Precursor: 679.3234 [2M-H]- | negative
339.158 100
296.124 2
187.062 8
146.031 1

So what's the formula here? C17H20N6O2
Resolved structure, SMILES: COc1c(C2CCCN2C(=O)c2ccc3[nH]nnc3c2)c(C)nn1C
Instrument: Bruker timsTOF Pro 2
Which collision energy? 40 eV
Collision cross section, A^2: 251.0
